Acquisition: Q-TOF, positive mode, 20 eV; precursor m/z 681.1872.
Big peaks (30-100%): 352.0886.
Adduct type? [2M+Na]+
Give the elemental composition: C14H14F3N3O3
